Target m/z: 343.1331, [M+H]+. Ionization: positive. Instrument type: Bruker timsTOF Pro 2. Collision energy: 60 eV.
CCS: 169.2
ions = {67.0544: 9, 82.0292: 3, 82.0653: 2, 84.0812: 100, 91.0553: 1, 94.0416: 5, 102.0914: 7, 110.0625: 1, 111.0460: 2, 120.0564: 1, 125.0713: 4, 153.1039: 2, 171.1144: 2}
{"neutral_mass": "342.1249", "formula": "C15H22N2O5S", "fragments": "125.0713 C6H9N2O+; 102.0914 C5H12NO+; 94.0416 C6H6O+; 84.0812 C5H10N+; 82.0292 C4H4NO+; 67.0544 C5H7+", "smiles": "CS(=O)(=O)c1ccc(OCCNC(=O)N2CCCC(O)C2)cc1", "name": "3-hydroxy-N-[2-(4-methanesulfonylphenoxy)ethyl]piperidine-1-carboxamide"}
